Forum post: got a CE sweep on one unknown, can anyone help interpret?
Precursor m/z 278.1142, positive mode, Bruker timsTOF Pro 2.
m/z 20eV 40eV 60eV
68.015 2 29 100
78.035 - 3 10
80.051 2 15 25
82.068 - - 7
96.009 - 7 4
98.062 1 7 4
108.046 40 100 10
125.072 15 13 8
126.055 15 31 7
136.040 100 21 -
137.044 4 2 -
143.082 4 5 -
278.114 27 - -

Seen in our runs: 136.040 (C7H6NO2+) tops the low-energy scan, 68.015 (C3H2NO+) tops the high-energy scan.
Q: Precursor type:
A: [M+H]+
Q: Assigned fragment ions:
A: 136.040 C7H6NO2+; 126.055 C6H8NO2+; 125.072 C6H9N2O+; 108.046 C6H6NO+; 80.051 C5H6N+; 68.015 C3H2NO+
Q: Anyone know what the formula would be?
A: C13H15N3O4
Q: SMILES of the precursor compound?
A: c1(C(=O)NCCN2C(=O)CCC2=O)conc1C1CC1
Q: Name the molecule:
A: 3-cyclopropyl-N-[2-(2,5-dioxopyrrolidin-1-yl)ethyl]-1,2-oxazole-4-carboxamide
